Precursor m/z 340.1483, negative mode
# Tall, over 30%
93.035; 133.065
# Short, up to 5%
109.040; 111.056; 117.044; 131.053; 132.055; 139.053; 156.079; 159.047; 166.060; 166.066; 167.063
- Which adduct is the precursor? [M-H]-
- Which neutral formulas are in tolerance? C16H21F2N3O3 (+1.4 ppm), C17H28NO2PS (-6.6 ppm), C14H21ClFN7 (+7.3 ppm), C13H25F2N3O3S (-8.5 ppm), C14H29ClNO4P (+9.7 ppm); 44 CHNOPSFCl formulas within 10 ppm
- Composition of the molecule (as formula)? C16H21F2N3O3
- Give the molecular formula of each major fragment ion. 166.060 C10H8F2-, 133.065 C9H9O-, 93.035 C6H5O-
- What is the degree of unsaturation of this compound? 7
- Substructures: lactam; urea; benzene ring; piperazine
- Best-matching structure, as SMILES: CCC(NC(=O)N1CCN(C)C(=O)C1)c1ccccc1OC(F)F
- Instrument: Bruker timsTOF Pro 2
- CE: 60 eV
- Collision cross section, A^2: 177.2
